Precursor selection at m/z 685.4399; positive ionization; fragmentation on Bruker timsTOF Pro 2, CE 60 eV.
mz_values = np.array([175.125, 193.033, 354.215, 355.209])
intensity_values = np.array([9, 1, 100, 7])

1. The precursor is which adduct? [2M+Na]+
2. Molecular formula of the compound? C19H29N3O2
3. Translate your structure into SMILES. CCN(CC1CCN(c2ccccn2)CC1)C(=O)C1CCCOC1
